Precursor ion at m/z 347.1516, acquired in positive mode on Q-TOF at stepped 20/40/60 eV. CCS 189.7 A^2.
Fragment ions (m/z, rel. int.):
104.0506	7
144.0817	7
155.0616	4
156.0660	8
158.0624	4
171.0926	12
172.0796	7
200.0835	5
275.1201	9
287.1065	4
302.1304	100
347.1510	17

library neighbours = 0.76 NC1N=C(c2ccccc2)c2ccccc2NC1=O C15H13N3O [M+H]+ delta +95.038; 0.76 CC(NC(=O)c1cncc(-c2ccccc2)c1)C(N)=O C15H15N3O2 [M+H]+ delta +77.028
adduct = [M+H]+
candidate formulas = C20H18N4O2 (+3.9 ppm), C16H24ClFN2O3 (-4.7 ppm), C12H25F2N2O5P (-7.5 ppm), C14H23FN4O3S (-9.1 ppm), C12H26O11 (-9.2 ppm); 72 CHNOPSFCl formulas within 10 ppm
formula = C20H18N4O2
precursor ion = C20H19N4O2+
fragments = 302.1304 C19H16N3O+; 200.0835 C11H10N3O+; 158.0624 C10H8NO+; 155.0616 C10H7N2+; 104.0506 C7H6N+
groups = amide; benzene ring
smiles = CC(NC(=O)c1cnnc(-c2ccccc2)c1)(C(N)=O)c1ccccc1
